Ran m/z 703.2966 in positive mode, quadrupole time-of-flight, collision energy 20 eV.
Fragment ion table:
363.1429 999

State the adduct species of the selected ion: [2M+Na]+. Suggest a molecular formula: C18H20N4O3.
